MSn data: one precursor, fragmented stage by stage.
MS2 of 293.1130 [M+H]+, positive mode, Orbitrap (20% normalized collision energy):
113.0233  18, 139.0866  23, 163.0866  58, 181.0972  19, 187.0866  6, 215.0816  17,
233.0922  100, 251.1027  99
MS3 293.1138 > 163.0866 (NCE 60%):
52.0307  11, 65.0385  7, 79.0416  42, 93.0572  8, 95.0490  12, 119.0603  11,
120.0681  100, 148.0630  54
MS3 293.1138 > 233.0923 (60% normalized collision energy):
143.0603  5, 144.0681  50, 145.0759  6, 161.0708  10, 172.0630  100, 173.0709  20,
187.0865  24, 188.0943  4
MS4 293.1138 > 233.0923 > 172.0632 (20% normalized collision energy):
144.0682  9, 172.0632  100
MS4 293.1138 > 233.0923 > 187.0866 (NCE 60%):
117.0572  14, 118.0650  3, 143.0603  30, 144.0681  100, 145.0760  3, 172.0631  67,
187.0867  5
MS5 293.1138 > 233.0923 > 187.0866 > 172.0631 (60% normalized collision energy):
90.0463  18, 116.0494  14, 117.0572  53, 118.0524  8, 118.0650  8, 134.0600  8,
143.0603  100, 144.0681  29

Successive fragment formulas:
C14H17N2O5+ -(C5H6O4)-> C9H11N2O+
C14H17N2O5+ -(C2H4O2)-> C12H13N2O3+ -(C2H5O2)-> C10H8N2O+
C14H17N2O5+ -(C2H4O2)-> C12H13N2O3+ -(CH2O2)-> C11H11N2O+ -(CH3)-> C10H8N2O+
{"formula": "C14H16N2O5", "smiles": "COc1ccc(NC(C)=O)c(NC(=O)C2CC2C(=O)O)c1"}
